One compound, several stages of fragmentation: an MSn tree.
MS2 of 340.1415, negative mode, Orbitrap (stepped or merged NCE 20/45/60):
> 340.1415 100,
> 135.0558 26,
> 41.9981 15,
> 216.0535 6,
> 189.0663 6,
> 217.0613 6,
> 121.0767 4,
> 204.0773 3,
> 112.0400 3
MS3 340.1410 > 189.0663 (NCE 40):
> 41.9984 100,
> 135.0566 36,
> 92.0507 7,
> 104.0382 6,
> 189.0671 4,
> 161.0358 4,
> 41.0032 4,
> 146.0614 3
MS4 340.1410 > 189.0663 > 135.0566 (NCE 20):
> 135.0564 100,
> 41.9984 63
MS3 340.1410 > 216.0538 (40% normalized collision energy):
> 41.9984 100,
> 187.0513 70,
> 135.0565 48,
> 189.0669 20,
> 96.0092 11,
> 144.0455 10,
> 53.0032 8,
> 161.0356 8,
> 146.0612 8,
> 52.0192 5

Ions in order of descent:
C17H18N5O3- -(C7H9N3O)-> C10H9N2O2- -(C3H2O)-> C7H7N2O-
{"adduct": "[M-H]-", "formula": "C17H19N5O3", "smiles": "CN1C(=O)CC(C(=O)Nc2cccc(C(N)=O)c2)C1c1ccnn1C"}
